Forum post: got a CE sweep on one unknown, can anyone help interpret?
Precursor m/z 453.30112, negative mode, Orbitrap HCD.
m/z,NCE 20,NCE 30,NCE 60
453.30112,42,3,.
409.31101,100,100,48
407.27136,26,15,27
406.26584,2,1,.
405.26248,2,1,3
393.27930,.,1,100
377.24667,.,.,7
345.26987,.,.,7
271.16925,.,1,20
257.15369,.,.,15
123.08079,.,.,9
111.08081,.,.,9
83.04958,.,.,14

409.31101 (C28H41O2-) is most intense at low collision energy but is overtaken by 393.27930 (C27H37O2-) at high collision energy.
Q: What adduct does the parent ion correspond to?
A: [M-H]-
Q: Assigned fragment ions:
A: 409.31101 C28H41O2-, 393.27930 C27H37O2-, 271.16925 C18H23O2-, 257.15369 C17H21O2-, 83.04958 C5H7O-
Q: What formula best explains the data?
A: C29H42O4
Q: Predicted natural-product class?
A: Terpenoids / Steroids
Q: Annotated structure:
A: CC12CCC(=O)C(C)C1CCC1=C2C(=O)CC2(C)C1CCC2C(C)CCC(=C)C(C)C(=O)O
Q: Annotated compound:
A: Antcin A
Q: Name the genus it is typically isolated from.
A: Taiwanofungus
